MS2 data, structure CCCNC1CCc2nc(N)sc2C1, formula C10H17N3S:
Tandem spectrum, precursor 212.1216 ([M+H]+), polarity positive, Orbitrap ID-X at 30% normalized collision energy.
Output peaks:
94.065 : 47 / 111.026 : 71 / 126.037 : 26 / 153.048 : 1000
